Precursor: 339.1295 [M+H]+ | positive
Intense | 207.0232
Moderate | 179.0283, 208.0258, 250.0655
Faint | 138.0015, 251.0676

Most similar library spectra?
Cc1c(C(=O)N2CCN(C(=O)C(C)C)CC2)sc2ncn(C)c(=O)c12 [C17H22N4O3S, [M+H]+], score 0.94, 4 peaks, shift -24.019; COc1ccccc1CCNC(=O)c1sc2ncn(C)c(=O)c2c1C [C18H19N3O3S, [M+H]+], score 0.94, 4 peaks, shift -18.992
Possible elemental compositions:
C10H22F3N2O5P (+1.1 ppm), C15H16F6N2 (+1.3 ppm), C15H19FN4O2S (+2.8 ppm), C13H23ClN2O6 (-6.6 ppm), C10H14N10O4 (+6.7 ppm); 70 CHNOPSFCl formulas within 10 ppm
Anyone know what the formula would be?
C15H19FN4O2S
Hydrogen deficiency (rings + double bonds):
8
Proposed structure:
c1(=O)c2c(C)c(C(=O)N3CCNCC(C)(F)C3)sc2ncn1C
MS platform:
Bruker timsTOF Pro 2
Energy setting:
40 eV
CCS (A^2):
203.6
